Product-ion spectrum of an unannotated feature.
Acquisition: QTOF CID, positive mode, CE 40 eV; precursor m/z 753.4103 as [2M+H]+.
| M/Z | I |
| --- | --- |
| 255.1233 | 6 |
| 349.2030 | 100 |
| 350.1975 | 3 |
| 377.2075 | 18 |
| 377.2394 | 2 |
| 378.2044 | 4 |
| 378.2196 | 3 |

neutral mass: 376.2012
precursor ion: C42H49N12O2+
fragments: 377.2075 C21H25N6O+, 349.2030 C21H25N4O+, 255.1233 C14H15N4O+
formula: C21H24N6O
rdbe: 13
smiles: C#CCCC1(CCC(=O)Nc2cccc(-c3nnc4n3CCCCC4)c2)N=N1
